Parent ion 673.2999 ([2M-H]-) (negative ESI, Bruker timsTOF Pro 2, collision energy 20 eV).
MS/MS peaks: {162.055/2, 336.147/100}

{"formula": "C18H19N5O2", "smiles": "c1cccnc1-n1nc(C)cc1NC(=O)NCCc1cccc(O)c1"}
